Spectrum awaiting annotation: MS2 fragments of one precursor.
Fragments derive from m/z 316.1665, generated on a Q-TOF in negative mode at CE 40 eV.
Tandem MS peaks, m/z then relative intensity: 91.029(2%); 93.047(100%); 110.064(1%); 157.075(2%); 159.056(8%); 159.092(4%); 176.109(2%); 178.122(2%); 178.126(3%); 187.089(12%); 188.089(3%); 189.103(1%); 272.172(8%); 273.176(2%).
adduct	[M-H]-
formula	C17H23N3O3
smiles	O=C(O)c1cccc(NC2CCC(C(=O)N3CCCCC3)C2)n1
